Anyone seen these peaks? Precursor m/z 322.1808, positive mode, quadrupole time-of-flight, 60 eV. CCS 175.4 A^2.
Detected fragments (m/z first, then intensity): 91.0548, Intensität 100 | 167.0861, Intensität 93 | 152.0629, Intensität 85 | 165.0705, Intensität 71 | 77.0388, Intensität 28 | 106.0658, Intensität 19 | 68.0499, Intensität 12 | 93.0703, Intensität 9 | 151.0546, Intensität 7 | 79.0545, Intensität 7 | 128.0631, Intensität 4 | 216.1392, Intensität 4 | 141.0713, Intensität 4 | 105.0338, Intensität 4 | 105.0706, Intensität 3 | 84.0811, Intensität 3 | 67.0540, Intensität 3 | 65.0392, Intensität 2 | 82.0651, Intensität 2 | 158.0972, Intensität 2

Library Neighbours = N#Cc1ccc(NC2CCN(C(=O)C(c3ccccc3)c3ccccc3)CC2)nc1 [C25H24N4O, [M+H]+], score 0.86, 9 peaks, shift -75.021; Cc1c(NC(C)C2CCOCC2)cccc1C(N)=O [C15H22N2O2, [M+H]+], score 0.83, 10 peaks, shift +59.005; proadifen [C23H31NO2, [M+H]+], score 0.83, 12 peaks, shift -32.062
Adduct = [M+H]+
Candidate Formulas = C12H25FN5O2P (+1.7 ppm), C21H23NO2 (+2.0 ppm), C11H21F2N7O2 (+3.3 ppm); 24 CHNOPSFCl formulas within 10 ppm
Formula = C21H23NO2
Precursor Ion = C21H24NO2+
Diagnostic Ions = 91.0548 = benzyl/tropylium, 84.0811 = tetrahydropyridinium (piperidine type), 77.0388 = phenyl
Smiles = O=C(C(c1ccccc1)c1ccccc1)N1C2CCC1CC(O)C2
